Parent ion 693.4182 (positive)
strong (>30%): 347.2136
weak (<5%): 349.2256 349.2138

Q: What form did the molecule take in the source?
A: [2M+H]+
Q: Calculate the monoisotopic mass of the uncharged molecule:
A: 346.2057
Q: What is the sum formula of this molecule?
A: C20H27FN2O2
Q: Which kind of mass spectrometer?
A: Bruker timsTOF Pro 2
Q: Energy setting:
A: 20 eV
Q: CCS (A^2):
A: 285.7
